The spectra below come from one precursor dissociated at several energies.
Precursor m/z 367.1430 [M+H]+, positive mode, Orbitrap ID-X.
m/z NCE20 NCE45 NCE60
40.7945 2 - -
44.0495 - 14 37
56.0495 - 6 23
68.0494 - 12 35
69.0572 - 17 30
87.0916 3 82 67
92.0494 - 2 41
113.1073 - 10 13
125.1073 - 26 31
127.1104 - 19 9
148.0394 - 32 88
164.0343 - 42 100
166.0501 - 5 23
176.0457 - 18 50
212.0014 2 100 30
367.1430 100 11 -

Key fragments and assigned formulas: 212.0014 C8H6NO4S+, 148.0394 C8H6NO2+, 127.1104 C6H13N3+, 125.1073 C7H13N2+, 113.1073 C6H13N2+, 92.0494 C6H6N+, 87.0916 C4H11N2+, 69.0572 C4H7N+
Elemental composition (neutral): C16H22N4O4S
SMILES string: Cn1c(=O)oc2cc(S(=O)(=O)N3CCC(N4CCNCC4)C3)ccc21
